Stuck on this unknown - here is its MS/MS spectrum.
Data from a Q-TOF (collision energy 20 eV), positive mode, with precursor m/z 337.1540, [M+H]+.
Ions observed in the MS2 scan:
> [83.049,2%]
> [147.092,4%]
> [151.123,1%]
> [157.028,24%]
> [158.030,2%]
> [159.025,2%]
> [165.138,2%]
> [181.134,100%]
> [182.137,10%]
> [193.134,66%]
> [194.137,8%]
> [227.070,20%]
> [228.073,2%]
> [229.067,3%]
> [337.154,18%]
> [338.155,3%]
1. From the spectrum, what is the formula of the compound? C15H21ClN6O
2. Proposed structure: Cc1nn(C)c(C)c1C1OCCC1CNc1ncnc(N)c1Cl
